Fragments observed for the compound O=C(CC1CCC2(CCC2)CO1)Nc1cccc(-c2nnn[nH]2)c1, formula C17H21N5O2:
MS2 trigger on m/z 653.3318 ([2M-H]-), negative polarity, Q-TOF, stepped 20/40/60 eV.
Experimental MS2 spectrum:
INTENSE (30-100%) | 326.1622 [C17H20N5O2-]
MODERATE (5-30%) | 104.0500 [C7H6N-] 298.1564
FAINT (0-5%) | 270.1495
Ion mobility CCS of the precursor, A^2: 270.6
